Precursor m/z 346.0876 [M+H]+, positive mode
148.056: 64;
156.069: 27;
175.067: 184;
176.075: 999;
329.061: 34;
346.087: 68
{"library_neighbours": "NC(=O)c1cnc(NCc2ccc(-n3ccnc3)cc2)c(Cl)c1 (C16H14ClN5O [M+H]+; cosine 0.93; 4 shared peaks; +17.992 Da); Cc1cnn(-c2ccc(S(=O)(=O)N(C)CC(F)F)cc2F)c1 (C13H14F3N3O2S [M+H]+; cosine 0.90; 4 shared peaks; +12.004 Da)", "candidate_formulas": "C11H21FNO6PS (-2.3 ppm), C16H13ClFN5O (+3.1 ppm), C12H18ClF2NO6 (+3.6 ppm), C11H16ClN7O2S (+8.3 ppm), C12H24ClNO4S2 (-9.3 ppm); 91 CHNOPSFCl formulas within 10 ppm", "formula": "C16H13ClFN5O", "neutral_losses": "H3N (ammonia) to 329.061", "name": "5-chloro-6-({[3-fluoro-4-(1H-imidazol-1-yl)phenyl]methyl}amino)pyridine-3-carboxamide", "smiles": "NC(=O)c1cnc(NCc2ccc(-n3ccnc3)c(F)c2)c(Cl)c1", "instrument": "Bruker timsTOF Pro 2", "collision_energy": "40 eV", "ccs": "184.5"}
